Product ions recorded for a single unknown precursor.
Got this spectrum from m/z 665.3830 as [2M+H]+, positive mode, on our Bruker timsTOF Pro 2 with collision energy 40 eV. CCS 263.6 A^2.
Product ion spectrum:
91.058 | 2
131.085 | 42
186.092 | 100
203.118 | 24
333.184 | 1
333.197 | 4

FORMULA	C22H24N2O
SMILES	O=C(CCCc1c[nH]c2ccccc12)NC1CCCc2ccccc21
